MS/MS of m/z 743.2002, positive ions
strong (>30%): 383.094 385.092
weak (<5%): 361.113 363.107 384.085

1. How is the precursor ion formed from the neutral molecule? [2M+Na]+
2. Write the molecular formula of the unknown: C16H19ClF2N2O3
3. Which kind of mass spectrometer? Bruker timsTOF Pro 2
4. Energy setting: 40 eV
5. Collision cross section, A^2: 250.3
